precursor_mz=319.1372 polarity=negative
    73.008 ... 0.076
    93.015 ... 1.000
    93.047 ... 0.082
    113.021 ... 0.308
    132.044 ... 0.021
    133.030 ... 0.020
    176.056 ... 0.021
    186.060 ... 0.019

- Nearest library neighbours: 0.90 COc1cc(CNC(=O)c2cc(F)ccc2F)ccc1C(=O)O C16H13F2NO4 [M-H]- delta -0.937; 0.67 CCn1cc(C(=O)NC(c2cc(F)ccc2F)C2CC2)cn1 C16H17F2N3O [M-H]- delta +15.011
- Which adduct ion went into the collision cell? [M-H]-
- Neutral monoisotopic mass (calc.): 320.1449
- Provide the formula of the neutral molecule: C16H18F2N4O
- Formula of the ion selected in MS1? C16H17F2N4O-
- Give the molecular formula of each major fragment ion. 113.021 C6H3F2-, 93.015 C6H2F-, 73.008 C6H-
- What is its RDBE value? 9
- Compound: 1-[1-(2,5-difluorophenyl)propyl]-3-[(2-methylpyrimidin-4-yl)methyl]urea
- Annotation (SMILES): CCC(NC(=O)NCc1ccnc(C)n1)c1cc(F)ccc1F
- Instrument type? Bruker timsTOF Pro 2
- CE: 60 eV
- Collision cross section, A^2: 176.7
